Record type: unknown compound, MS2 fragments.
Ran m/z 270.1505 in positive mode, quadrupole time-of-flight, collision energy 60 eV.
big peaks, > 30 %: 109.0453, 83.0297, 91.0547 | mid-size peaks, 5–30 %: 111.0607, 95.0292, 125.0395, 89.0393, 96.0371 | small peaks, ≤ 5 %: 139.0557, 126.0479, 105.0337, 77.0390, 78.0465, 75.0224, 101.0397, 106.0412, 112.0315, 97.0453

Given [M+H]+, one obtains M = 270.1505 - 1.0073 = 269.1432 Da.
16 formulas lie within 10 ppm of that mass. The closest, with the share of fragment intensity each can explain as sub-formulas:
C14H20FNO3 +1.9 ppm, 100%
C10H19N7S +3.6 ppm, 24%
C17H19NO2 +6.1 ppm, 30%
C12H17F2N5 -7.4 ppm, 94%
C14H20FNO3 explains the most fragment signal, so it is taken as the formula (+1.9 ppm, 5 rings plus double bonds).
Interpreting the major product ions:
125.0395 C7H6FO+, loss of C7H15NO2
111.0607 C7H8F+, loss of C7H13NO3
109.0453 C7H6F+, loss of C7H15NO3; fluorobenzyl
96.0371 C6H5F+, loss of C8H16NO3
95.0292 C6H4F+, loss of C8H17NO3
91.0547 C7H7+, loss of C7H14FNO3
83.0297 C5H4F+, loss of C9H17NO3
Assigned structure CCC(C)(CO)NC(=O)COc1cc(C)ccc1F; molecular formula C14H20FNO3.
